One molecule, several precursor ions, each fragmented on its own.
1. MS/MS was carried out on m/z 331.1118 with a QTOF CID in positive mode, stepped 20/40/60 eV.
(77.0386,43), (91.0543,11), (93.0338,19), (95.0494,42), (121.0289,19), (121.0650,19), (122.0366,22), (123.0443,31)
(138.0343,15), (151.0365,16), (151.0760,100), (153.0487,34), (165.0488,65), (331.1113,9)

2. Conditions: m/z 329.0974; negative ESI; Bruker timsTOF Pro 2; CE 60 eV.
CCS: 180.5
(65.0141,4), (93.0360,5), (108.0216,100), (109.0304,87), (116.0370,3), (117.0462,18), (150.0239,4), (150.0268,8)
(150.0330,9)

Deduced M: 330.1045 from 331.1118 as [M+H]+; 330.1047 from 329.0974 as [M-H]-.
What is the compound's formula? C17H18N2O3S. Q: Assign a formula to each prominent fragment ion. from the [M-H]- precursor, 150.0268 C7H6N2S-; 109.0304 C6H5O2-; 108.0216 C6H4O2-; 93.0360 C6H5O-. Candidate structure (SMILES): CCOc1ccccc1OCC(=O)Nc1sc(C)c(C)c1C#N. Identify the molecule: N-(3-cyano-4,5-dimethylthiophen-2-yl)-2-(2-ethoxyphenoxy)acetamide.
